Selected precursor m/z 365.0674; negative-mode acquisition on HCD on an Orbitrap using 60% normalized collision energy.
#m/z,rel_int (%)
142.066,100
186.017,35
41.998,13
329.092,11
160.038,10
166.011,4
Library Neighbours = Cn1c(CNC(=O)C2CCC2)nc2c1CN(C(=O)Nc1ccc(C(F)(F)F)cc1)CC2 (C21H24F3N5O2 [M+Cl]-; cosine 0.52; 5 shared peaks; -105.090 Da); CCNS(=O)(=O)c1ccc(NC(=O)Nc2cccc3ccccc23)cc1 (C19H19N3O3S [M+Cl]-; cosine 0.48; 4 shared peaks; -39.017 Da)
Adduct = [M+Cl]-
Candidate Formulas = C18H13F3N2O (0.0 ppm), C8H11F5N8O (+1.2 ppm), C14H20FN2O2PS (+3.9 ppm); 35 CHNOPSFCl formulas within 5 ppm
Formula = C18H13F3N2O
Precursor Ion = C18H13ClF3N2O-
Neutral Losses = ClH (hydrogen chloride) to 329.092
Smiles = Cc1nc2ccccc2cc1C(=O)Nc1ccc(C(F)(F)F)cc1
